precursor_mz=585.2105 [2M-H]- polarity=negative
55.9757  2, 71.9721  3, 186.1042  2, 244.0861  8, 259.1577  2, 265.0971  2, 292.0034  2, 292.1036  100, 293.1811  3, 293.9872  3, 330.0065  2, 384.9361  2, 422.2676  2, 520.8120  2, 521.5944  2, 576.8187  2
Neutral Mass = 293.1088
Formula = C13H13F2N5O
Smiles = Cc1cc(F)c(C(=O)NC(c2nn[nH]n2)C2CC2)cc1F
Instrument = Bruker timsTOF Pro 2
Collision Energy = stepped 20/40/60 eV
Ccs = 276.3
